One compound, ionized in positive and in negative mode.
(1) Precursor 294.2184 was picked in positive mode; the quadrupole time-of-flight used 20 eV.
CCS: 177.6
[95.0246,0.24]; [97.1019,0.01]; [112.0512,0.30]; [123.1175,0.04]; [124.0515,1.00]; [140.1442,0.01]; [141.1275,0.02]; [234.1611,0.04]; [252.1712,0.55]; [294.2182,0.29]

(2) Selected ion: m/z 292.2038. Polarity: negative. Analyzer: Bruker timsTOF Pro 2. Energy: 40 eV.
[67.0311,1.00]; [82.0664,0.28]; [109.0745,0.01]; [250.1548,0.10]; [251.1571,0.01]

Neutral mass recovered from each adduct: 293.2111 from 294.2184 as [M+H]+, 293.2111 from 292.2038 as [M-H]-.
Formula: C16H27N3O2
Fragments: from the [M+H]+ precursor, 252.1712 C13H22N3O2+; 234.1611 C13H20N3O+; 124.0515 C5H6N3O+; 112.0512 C4H6N3O+; 95.0246 C4H3N2O+
Smiles: CC(C)n1nccc1C(=O)NCC1CCOC1C(C)(C)C
